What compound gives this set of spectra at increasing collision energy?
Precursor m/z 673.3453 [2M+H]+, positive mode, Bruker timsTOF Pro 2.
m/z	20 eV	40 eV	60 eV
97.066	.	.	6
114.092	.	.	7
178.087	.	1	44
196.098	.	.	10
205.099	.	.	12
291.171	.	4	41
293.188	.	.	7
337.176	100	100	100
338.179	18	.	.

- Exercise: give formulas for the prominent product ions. 337.176 C17H25N2O5+; 291.171 C16H23N2O3+; 205.099 C11H13N2O2+; 178.087 C10H12NO2+
- Anyone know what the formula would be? C17H24N2O5
- 2D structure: CC(C)Cc1cc(C(=O)NC(C(=O)O)C2CCCOC2)cc(O)n1
- Name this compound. 2-{[2-hydroxy-6-(2-methylpropyl)pyridin-4-yl]formamido}-2-(oxan-3-yl)acetic acid
